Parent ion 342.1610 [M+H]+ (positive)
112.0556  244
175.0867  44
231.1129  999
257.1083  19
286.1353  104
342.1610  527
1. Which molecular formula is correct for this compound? C19H20FN3O2
2. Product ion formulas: 286.1353 C16H17FN3O+, 231.1129 C13H15N2O2+, 175.0867 C10H11N2O+, 112.0556 C6H7FN+
3. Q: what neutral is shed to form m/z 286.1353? C3H4O
4. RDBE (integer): 11
5. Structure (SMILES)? C(C)C(=O)N1CCc2ccc(NC(=O)Nc3ccccc3F)cc2C1
6. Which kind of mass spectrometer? Orbitrap ID-X
7. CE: 20% (normalized)
